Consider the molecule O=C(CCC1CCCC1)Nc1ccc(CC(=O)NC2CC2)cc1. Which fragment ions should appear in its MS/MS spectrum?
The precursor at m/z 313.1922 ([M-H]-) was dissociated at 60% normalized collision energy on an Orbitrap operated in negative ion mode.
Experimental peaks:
41.9980(100) = CNO-,122.0610(21) = C7H8NO-,132.0446(49) = C8H6NO-,189.1023(75) = C11H13N2O-,229.1464(82) = C15H19NO-,230.1542(21) = C15H20NO-
